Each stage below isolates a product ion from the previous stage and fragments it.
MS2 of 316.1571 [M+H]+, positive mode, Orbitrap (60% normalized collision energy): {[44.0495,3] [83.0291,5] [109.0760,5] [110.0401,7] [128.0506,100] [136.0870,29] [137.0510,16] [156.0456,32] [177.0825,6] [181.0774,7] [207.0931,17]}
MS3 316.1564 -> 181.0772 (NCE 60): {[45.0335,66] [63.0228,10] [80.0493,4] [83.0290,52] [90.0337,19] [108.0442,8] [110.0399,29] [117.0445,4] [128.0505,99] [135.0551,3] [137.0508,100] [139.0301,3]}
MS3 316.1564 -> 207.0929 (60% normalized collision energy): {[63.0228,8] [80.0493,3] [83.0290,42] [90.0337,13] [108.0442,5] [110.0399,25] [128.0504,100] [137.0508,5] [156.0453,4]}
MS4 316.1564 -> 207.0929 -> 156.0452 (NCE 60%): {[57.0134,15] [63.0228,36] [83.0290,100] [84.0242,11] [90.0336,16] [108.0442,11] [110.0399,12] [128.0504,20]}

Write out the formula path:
C16H19FN5O+ -(C7H9N3)-> C9H10FN2O+
C16H19FN5O+ -(C5H7N3)-> C11H12FN2O+ -(CH6FN)-> C10H6NO+
Which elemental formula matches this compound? C16H18FN5O. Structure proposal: Cc1cnc(C(=O)N2CCN(c3ncncc3C)CC2)c(F)c1.
